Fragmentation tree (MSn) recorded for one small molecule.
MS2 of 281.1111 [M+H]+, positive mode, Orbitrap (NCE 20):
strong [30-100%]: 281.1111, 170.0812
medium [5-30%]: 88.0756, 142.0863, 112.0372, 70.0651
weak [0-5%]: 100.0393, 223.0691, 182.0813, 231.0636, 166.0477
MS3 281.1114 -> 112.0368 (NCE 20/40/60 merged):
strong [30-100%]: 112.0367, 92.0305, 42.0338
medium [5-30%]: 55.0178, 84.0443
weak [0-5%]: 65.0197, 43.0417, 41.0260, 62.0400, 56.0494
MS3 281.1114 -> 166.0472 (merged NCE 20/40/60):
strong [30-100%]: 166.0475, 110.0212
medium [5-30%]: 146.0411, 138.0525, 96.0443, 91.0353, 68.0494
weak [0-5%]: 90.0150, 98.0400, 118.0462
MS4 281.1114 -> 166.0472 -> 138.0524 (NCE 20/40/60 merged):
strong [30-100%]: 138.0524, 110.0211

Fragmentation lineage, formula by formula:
C11H16F3N2O3+ -(C8H11NO3)-> C3H5F3N+
C11H16F3N2O3+ -(C5H9NO2)-> C6H7F3NO+ -(CO)-> C5H7F3N+
Formula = C11H15F3N2O3
Smiles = O=C1CC(C(=O)N2CC(CO)C2)CN1CC(F)(F)F
